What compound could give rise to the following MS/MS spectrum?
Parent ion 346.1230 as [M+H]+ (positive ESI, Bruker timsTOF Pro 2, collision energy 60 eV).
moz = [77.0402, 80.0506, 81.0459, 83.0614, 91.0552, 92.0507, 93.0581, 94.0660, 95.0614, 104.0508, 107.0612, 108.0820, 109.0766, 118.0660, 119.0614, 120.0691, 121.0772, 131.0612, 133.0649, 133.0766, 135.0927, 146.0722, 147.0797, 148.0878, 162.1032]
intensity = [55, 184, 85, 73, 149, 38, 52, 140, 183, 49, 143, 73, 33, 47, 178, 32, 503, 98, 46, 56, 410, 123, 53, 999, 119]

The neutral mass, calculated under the [M+H]+ assumption, is 346.1230 - 1.0073 = 345.1157 Da.
Elemental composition C17H19N3O3S (+2.9 ppm, RDBE 10), picked from 72 formulas within 10 ppm.
Going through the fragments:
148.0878 C8H10N3+, loss of C9H10O3S
135.0927 C8H11N2+, loss of C9H9NO3S
121.0772 C7H9N2+, loss of C10H11NO3S
119.0614 C7H7N2+, loss of C10H13NO3S
107.0612 C6H7N2+, loss of C11H13NO3S
91.0552 C7H7+, loss of C10H13N3O3S; benzyl/tropylium
80.0506 C5H6N+, loss of C12H14N2O3S
Substructures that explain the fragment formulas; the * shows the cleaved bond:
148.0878 *N1CC=C(c2ccnn2*)CC1
107.0612 *C=C(*)c1ccnn1C
80.0506 *C1=CCN(*)CC1
Result: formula C17H19N3O3S, SMILES O=S(=O)(c1cccc2c1OCC2)N1CC=C(c2ccnn2C)CC1
